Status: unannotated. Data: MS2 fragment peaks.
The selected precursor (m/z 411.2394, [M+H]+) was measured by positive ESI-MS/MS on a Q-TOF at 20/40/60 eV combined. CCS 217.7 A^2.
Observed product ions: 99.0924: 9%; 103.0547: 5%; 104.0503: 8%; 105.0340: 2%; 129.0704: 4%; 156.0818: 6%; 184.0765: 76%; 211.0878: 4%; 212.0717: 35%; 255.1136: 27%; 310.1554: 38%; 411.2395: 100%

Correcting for [M+H]+, the parent compound comes out at 411.2394 - 1.0073 = 410.2321 Da.
66 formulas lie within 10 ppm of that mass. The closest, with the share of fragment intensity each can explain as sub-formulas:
C23H30N4O3 +0.8 ppm, 100%
C16H30N10OS -0.9 ppm, 81%
C17H31N8O2P +3.3 ppm, 82%
C16H27FN10O2 +4.6 ppm, 69%
Since C23H30N4O3 explains more fragment intensity than any rival, it was chosen (+0.8 ppm, RDBE 11).
Interpreting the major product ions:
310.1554 C18H20N3O2+, loss of C5H11NO
255.1136 C15H15N2O2+, loss of C8H16N2O
212.0717 C13H10NO2+, loss of C10H21N3O
211.0878 C13H11N2O+, loss of C10H20N2O2
184.0765 C12H10NO+, loss of C11H21N3O2
156.0818 C11H10N+, loss of C12H21N3O3
99.0924 C5H11N2+, loss of C18H20N2O3
Q: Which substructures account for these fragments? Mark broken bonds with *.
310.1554 *CN1CCN(C(=O)c2nc(-c3ccccc3)oc2C2CC2)CC1
212.0717 *C(=O)c1nc(-c2ccccc2)oc1C1CC1
184.0765 *c1nc(-c2ccccc2)oc1C1CC1
99.0924 *CN1CCN(*)CC1
Solution: N-(butan-2-yl)-2-[4-(5-cyclopropyl-2-phenyl-1,3-oxazole-4-carbonyl)piperazin-1-yl]acetamide (C23H30N4O3), SMILES CCC(C)NC(=O)CN1CCN(C(=O)c2nc(-c3ccccc3)oc2C2CC2)CC1.
